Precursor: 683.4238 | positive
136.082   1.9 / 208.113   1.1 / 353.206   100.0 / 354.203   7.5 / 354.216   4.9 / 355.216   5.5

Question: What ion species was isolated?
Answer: [2M+Na]+
Question: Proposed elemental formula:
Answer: C17H26N6O
Question: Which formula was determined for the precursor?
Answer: C34H52N12NaO2+
Question: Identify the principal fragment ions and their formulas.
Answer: 353.206 C17H26N6NaO+
Question: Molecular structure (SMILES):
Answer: Cc1nn(C)c(C)c1C(=O)N1CCCC(c2nncn2C(C)C)C1
Question: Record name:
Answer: 3-[4-(propan-2-yl)-4H-1,2,4-triazol-3-yl]-1-(1,3,5-trimethyl-1H-pyrazole-4-carbonyl)piperidine
Question: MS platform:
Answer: Bruker timsTOF Pro 2
Question: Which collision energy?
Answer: 40 eV
Question: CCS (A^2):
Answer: 258.1
